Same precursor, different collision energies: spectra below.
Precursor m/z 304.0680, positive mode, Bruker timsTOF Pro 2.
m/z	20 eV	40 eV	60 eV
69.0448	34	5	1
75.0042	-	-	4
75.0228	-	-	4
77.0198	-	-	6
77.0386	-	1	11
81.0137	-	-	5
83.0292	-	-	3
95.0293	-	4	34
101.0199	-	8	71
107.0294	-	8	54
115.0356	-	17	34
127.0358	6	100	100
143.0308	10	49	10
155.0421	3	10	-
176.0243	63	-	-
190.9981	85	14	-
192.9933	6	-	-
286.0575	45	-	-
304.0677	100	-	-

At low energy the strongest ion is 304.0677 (C10H12F2N5O2S+), but at high energy 127.0358 (C7H5F2+) outgrows it.
{"adduct": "[M+H]+", "formula": "C10H11F2N5O2S", "smiles": "c1(CNS(=O)(=O)c2cc(C)c(F)cc2F)nnn(C)n1"}
